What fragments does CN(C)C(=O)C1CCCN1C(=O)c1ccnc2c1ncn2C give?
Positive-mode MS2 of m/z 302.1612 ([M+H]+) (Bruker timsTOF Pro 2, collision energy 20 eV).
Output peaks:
mz,intensity,formula
160.0509,113,C8H6N3O+
229.1090,999,C12H13N4O+
257.1037,152,C13H13N4O2+
302.1618,72,C15H20N5O2+
